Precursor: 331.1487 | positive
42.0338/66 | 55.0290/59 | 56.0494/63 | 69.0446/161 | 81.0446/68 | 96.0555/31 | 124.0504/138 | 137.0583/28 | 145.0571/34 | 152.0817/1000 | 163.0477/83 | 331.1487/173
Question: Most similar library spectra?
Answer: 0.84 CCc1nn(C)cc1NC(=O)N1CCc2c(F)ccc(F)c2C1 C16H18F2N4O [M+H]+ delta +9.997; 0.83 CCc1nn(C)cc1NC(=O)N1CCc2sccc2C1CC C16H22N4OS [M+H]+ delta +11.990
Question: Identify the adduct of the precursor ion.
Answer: [M+H]+
Question: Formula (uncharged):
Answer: C13H17F3N6O
Question: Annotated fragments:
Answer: 163.0477 C6H6F3N2+, 152.0817 C7H10N3O+, 124.0504 C5H6N3O+, 81.0446 C4H5N2+, 42.0338 C2H4N+
Question: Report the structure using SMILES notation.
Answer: CCc1nn(C)cc1NC(=O)NCc1cc(C(F)(F)F)nn1C
Question: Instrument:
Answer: Orbitrap ID-X, MSn scans merged into one pseudo-MS2
Question: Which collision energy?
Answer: merged NCE 20/30/40/60
